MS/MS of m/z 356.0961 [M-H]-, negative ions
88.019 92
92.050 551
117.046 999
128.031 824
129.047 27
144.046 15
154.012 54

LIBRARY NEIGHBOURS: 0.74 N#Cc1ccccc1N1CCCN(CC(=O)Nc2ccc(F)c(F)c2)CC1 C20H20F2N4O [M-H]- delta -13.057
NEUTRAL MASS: 357.1037
CANDIDATE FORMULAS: C22H16ClN3 (+0.3 ppm), C17H13F2N5O2 (-1.0 ppm), C17H16FN5OS (-7.2 ppm); 94 CHNOPSFCl formulas within 10 ppm
FORMULA: C17H13F2N5O2
RDBE: 13
GROUPS: amide, benzene ring, aryl fluoride
SMILES: O=C(CNC(=O)c1cnn(-c2ccccc2)n1)Nc1ccc(F)c(F)c1
INSTRUMENT: Bruker timsTOF Pro 2
COLLISION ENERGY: 60 eV
CCS: 194.4
